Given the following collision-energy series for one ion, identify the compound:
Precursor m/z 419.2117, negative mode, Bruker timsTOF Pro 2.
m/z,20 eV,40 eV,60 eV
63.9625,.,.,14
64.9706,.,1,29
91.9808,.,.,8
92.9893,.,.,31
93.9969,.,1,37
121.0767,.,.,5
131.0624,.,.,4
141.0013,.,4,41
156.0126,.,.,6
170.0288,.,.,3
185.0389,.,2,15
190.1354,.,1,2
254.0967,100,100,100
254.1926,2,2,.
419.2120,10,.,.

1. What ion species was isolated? [M-H]-
2. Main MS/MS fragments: 254.0967 C11H16N3O2S-; 185.0389 C7H9N2O2S-; 141.0013 C6H5O2S-; 93.9969 CH4NO2S-; 92.9893 CH3NO2S-; 64.9706 HO2S-; 63.9625 O2S-
3. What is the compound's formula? C21H32N4O3S
4. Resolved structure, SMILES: C(CNC(=O)N1CCN(c2ccccc2S(=O)(=O)NC)CC1)C1CC2CCC1C2
